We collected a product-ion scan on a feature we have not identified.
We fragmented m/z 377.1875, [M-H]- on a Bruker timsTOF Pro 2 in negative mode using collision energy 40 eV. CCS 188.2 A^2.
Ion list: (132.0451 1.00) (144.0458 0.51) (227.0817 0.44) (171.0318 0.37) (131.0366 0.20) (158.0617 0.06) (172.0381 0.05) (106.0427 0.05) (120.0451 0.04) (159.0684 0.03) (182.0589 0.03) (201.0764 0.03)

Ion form [M-H]-; neutral M computed as 377.1875 + 1.0073 = 378.1948.
10 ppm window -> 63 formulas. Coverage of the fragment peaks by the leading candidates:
C16H26N8OS -0.7 ppm, 100%
C23H26N2O3 +1.1 ppm, 100%
C20H27FN2O4 -1.9 ppm, 100%
C18H27ClN6O +3.4 ppm, 100%
Fragment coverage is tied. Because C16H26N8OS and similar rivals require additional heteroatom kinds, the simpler C23H26N2O3 is chosen (+1.1 ppm; RDBE 12).
How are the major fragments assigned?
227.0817 C13H11N2O2-, loss of C10H14O
171.0318 C10H5NO2-, loss of C13H20NO
144.0458 C9H6NO-, loss of C14H19NO2
132.0451 C8H6NO-, loss of C15H19NO2
131.0366 C8H5NO-, loss of C15H20NO2
Substructure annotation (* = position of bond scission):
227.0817 *Oc1cccc2[nH]cc(CC(=O)N(*)C3CC3)c12
171.0318 *Oc1cccc2[nH]cc(CC(*)=O)c12
132.0451 *Oc1cccc2[nH]cc(*)c12
131.0366 *Oc1cccc2[nH]cc(*)c12
The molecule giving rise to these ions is CCOc1cccc2[nH]cc(CC(=O)N(Cc3ccccc3OC)C3CC3)c12 (C23H26N2O3).
